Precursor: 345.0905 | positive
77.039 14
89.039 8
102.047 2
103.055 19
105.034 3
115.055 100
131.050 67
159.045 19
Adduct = [M+H]+
Candidate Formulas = C17H16N2O4S (+0.4 ppm), C13H23F2O2PS2 (-3.8 ppm), C13H26ClO2PS2 (+9.3 ppm); 100 CHNOPSFCl formulas within 10 ppm
Formula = C17H16N2O4S
Fragments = 159.045 C10H7O2+; 131.050 C9H7O+; 115.055 C9H7+; 103.055 C8H7+; 89.039 C7H5+; 77.039 C6H5+
Smiles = CCOC(=O)c1csc(CNC(=O)C2=Cc3ccccc3OC2)n1
Name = ethyl 2-{[(2H-chromen-3-yl)formamido]methyl}-1,3-thiazole-4-carboxylate
Instrument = Bruker timsTOF Pro 2
Collision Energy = 60 eV
Ccs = 184.6
